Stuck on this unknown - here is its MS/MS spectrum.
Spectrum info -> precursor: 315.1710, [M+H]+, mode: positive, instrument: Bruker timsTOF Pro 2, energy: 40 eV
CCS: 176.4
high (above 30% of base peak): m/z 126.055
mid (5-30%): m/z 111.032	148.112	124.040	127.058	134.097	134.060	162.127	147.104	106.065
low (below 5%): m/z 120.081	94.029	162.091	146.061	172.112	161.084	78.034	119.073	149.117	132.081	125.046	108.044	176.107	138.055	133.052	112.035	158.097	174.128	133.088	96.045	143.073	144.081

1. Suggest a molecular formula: C18H22N2O3
2. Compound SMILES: CCc1cccc(CC)c1NC(=O)COc1cccnc1OC
